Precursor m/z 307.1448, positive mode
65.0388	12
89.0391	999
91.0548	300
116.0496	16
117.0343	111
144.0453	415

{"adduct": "[M+H]+", "formula": "C19H18N2O2", "diagnostic_ions": "91.0548 = benzyl/tropylium", "smiles": "CC(CNC(=O)c1cc2ccccc2c(=O)[nH]1)c1ccccc1", "instrument": "Bruker timsTOF Pro 2", "collision_energy": "60 eV", "ccs": "173.1"}
